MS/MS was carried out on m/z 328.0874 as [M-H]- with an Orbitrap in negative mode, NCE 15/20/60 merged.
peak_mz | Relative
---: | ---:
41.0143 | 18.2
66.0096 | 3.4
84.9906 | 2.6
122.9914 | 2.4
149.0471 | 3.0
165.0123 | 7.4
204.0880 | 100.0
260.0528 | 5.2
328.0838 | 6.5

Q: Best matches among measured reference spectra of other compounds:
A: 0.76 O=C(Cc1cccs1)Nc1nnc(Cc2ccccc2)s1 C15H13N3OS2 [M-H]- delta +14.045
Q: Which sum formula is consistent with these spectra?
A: C15H15N5O2S
Q: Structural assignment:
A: Cc1cc(OC2CN(C(=O)Cc3ccsc3)C2)n2ncnc2n1
Q: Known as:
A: 1-[3-({5-methyl-[1,2,4]triazolo[1,5-a]pyrimidin-7-yl}oxy)azetidin-1-yl]-2-(thiophen-3-yl)ethan-1-one
